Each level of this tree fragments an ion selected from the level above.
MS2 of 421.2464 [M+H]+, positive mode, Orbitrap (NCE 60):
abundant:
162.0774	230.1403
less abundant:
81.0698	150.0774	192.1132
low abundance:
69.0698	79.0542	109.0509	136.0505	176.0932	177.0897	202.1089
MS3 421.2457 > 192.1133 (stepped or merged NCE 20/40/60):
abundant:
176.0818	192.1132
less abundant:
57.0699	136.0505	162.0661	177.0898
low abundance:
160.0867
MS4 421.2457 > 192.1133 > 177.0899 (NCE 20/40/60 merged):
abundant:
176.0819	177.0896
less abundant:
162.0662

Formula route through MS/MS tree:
C22H29N8O+ -(C12H15N5)-> C10H14N3O+ -(CH3)-> C9H11N3O+
Candidate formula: C22H28N8O. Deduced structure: CC(C)(C)c1cn2nc(OCC3CCN(c4cc(C)nc5ncnn45)CC3)ccc2n1.
